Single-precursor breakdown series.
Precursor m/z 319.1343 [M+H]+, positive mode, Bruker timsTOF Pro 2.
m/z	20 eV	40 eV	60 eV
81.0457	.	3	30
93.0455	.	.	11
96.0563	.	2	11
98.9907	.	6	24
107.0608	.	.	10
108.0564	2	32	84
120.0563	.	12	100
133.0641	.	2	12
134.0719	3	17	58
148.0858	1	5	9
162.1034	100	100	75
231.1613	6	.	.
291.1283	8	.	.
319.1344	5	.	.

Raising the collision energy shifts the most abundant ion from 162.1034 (C9H12N3+) to 120.0563 (C6H6N3+).
1. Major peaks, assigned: 162.1034 C9H12N3+, 134.0719 C7H8N3+, 120.0563 C6H6N3+, 108.0564 C5H6N3+, 96.0563 C4H6N3+, 93.0455 C5H5N2+, 81.0457 C4H5N2+
2. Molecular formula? C14H18N6OS
3. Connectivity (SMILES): s1nnc(C)c1C(=O)N(C)CC1CCCN1c1cccnn1
4. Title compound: N,4-dimethyl-N-{[1-(pyridazin-3-yl)pyrrolidin-2-yl]methyl}-1,2,3-thiadiazole-5-carboxamide
